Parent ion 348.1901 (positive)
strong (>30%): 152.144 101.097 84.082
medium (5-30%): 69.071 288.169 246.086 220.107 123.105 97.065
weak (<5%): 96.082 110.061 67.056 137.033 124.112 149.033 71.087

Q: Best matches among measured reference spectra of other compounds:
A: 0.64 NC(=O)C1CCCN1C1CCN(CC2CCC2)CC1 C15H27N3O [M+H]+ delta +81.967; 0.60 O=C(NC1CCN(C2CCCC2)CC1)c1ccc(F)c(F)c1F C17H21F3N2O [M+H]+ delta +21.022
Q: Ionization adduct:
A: [M+H]+
Q: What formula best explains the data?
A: C16H24F3N3O2
Q: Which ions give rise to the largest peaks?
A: 288.169 C14H21F3N3+, 246.086 C10H11F3N3O+, 220.107 C9H13F3N3+, 152.144 C10H18N+, 123.105 C8H13N+, 101.097 C6H13O+, 84.082 C5H10N+, 69.071 C5H9+
Q: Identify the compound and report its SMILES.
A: n1c(C(F)(F)F)ccn1C1CCCN(C(=O)C(OC)C(C)CC)C1
Q: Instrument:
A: Bruker timsTOF Pro 2
Q: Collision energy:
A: 40 eV
Q: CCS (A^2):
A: 171.3
